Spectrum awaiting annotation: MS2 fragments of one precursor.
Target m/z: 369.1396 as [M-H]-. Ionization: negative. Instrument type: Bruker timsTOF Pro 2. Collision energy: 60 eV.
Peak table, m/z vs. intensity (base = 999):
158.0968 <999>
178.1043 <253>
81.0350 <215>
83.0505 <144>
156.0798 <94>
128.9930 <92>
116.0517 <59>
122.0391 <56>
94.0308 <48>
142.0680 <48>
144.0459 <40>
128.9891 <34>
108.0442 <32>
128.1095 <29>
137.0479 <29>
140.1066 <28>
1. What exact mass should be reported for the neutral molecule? 370.1459
2. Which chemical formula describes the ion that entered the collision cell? C18H23ClFN2O3-
3. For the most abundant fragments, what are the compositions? 178.1043 C11H13FN-; 158.0968 C11H12N-; 81.0350 C5H5O-
4. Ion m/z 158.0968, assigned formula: C11H12N-
5. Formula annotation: C18H24ClFN2O3
6. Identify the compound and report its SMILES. CC(C)CN(Cc1ccc(F)c(Cl)c1)C(=O)C1CCC(C(=O)O)NC1
7. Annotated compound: 5-{[(3-chloro-4-fluorophenyl)methyl](2-methylpropyl)carbamoyl}piperidine-2-carboxylic acid
